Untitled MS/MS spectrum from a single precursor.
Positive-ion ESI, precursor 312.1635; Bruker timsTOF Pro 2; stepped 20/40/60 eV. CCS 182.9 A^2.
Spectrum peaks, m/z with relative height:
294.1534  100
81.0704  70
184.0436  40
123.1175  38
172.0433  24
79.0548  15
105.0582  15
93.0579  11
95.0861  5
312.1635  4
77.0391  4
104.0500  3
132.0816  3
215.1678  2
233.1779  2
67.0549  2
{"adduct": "[M+H]+", "formula": "C16H25NO3S", "smiles": "CS(=O)(=O)c1ccc(NCCCC2CCCCC2O)cc1"}
